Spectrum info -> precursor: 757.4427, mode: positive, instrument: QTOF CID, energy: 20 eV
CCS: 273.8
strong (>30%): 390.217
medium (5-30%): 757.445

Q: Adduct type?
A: [2M+Na]+
Q: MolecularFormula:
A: C22H29N3O2
